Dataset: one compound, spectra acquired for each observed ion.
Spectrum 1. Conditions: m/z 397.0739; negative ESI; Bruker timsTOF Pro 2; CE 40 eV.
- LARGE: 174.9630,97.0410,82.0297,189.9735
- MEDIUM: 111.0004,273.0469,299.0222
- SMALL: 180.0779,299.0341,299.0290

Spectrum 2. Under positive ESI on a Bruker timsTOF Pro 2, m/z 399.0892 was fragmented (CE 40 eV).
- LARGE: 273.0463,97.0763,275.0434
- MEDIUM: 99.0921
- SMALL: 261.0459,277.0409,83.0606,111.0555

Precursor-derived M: 398.0812 from 397.0739 as [M-H]-; 398.0819 from 399.0892 as [M+H]+.
Formula: C16H19ClN4O4S
Fragments: from the [M+H]+ precursor, 273.0463 C11H14ClN2O2S+, 261.0459 C10H14ClN2O2S+, 99.0921 C5H11N2+, 97.0763 C5H9N2+
Smiles: C1CN(CC(=O)Nc2cc(C)on2)CCN1S(=O)(=O)c1ccc(Cl)cc1
